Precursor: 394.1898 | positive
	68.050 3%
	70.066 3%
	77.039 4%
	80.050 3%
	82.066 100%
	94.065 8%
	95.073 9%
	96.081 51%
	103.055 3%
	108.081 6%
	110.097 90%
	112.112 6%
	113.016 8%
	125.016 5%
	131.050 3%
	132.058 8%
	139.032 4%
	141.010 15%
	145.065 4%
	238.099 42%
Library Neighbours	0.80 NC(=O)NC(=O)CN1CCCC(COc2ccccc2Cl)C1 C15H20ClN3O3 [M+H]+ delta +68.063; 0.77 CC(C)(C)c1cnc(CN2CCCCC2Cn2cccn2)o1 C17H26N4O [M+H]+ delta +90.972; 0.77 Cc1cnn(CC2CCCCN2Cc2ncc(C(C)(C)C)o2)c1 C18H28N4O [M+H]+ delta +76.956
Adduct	[M+H]+
Formula	C20H28ClN3O3
Fragments	110.097 C7H12N+; 96.081 C6H10N+; 82.066 C5H8N+
Rdbe	8
Smiles	CC(=O)N1CCN(C(=O)CN2CCCC(COc3ccccc3Cl)C2)CC1
Instrument	Bruker timsTOF Pro 2
Collision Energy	60 eV
Ccs	195.0
